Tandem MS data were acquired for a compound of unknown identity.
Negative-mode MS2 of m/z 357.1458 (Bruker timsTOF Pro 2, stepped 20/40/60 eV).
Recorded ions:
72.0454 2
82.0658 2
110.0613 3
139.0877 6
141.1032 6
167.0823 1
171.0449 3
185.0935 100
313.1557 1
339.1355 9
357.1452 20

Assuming [M-H]-, what neutral mass results? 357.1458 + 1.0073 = 358.1531 Da.
Mass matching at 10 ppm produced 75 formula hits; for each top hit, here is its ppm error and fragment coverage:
C10H24FN6O5P +0.3 ppm, 100%
C19H22N2O5 +0.6 ppm, 100%
C17H24F2N2O2S +1.2 ppm, 100%
C12H22N8O3S -1.3 ppm, 100%
C16H23FN2O6 -2.6 ppm, 98%
Candidate C19H22N2O5 preferred (+0.6 ppm, RDBE 10); candidates such as C12H22N8O3S achieve the same coverage only with more heteroatom kinds.
Top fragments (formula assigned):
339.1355 C19H19N2O4-, loss of water (H2O)
185.0935 C8H13N2O3-, loss of C11H8O2
141.1032 C7H13N2O-, loss of C12H8O4
139.0877 C7H11N2O-, loss of C12H10O4
110.0613 C6H8NO-, loss of C13H13NO4
Which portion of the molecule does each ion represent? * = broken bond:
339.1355 *C(=O)C1CCC(C(=O)NC)CN1C(=O)Cc1coc2ccc(C)cc12
185.0935 *N1CC(C(=O)NC)CCC1C(=O)O
141.1032 *C1CCC(C(=O)NC)CN1*
139.0877 *C1CCC(C(=O)NC)CN1*
Spectrum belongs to (2S,5S)-1-[2-(5-methyl-1-benzofuran-3-yl)acetyl]-5-(methylcarbamoyl)piperidine-2-carboxylic acid (C19H22N2O5); structure given as CNC(=O)C1CCC(C(=O)O)N(C(=O)Cc2coc3ccc(C)cc23)C1.
